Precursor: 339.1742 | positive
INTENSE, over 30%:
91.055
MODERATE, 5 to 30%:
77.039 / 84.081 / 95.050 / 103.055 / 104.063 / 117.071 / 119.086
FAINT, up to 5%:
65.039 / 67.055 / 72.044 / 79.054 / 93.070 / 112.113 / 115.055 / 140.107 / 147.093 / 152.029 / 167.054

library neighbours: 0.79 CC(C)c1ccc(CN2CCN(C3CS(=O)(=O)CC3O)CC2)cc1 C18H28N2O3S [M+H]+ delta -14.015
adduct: [M+H]+
formula: C17H26N2O3S
fragments: 119.086 C9H11+, 117.071 C9H9+, 104.063 C8H8+, 91.055 C7H7+, 84.081 C5H10N+
diagnostic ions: 91.055 = benzyl/tropylium, 77.039 = phenyl
groups: amide; sulfonamide; benzene ring
smiles: CCNC(=O)C1(NS(=O)(=O)c2ccc(C(C)C)cc2)CCCC1
instrument: Bruker timsTOF Pro 2
collision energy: 60 eV
ccs: 181.8
